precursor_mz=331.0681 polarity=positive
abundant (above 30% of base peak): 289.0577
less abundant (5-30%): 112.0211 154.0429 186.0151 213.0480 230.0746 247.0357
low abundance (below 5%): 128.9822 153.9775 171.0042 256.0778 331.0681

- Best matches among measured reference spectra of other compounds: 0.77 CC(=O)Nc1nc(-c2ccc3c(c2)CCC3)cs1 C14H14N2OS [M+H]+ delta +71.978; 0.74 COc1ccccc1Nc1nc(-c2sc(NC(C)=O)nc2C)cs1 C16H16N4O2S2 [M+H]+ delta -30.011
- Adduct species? [M+H]+
- Formula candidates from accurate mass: C15H14N4OS2 (-0.2 ppm), C9H13F3N4O4S (-0.4 ppm), C9H17Cl2FN6S (+3.6 ppm); 50 CHNOPSFCl formulas within 5 ppm
- Predicted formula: C15H14N4OS2
- Which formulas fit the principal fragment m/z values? 289.0577 C13H13N4S2+
- Characteristic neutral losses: C2H2O (ketene) to 289.0577
- Which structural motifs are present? amide, aniline nitrogen, benzene ring, thiazole
- Suggested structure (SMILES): CC(=O)Nc1nc(C)c(-c2csc(Nc3ccccc3)n2)s1
- Instrument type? Orbitrap ID-X
- Which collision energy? 45% (normalized)
